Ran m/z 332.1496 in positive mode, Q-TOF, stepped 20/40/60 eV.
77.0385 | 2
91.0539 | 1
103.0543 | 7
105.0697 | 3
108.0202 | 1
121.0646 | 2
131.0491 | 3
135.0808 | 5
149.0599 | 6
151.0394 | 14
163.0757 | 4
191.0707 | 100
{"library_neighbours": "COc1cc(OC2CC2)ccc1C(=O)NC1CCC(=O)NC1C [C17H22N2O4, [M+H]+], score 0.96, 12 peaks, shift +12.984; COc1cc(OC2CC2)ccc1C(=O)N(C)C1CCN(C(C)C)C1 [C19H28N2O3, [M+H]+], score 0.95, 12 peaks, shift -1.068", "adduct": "[M+H-NH3]+", "formula": "C18H24N2O5", "name": "1-(4-cyclopropoxy-2-methoxybenzoyl)-2-(methoxymethyl)pyrrolidine-2-carboxamide", "smiles": "COCC1(C(N)=O)CCCN1C(=O)c1ccc(OC2CC2)cc1OC"}
